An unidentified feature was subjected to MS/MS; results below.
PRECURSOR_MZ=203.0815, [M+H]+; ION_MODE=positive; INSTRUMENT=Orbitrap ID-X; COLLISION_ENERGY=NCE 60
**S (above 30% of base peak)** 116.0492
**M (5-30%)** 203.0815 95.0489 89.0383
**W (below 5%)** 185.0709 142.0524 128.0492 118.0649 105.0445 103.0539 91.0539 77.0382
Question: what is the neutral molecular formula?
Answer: C11H10N2O2
Question: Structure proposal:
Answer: Cn1nc(C(=O)O)cc1-c1ccccc1
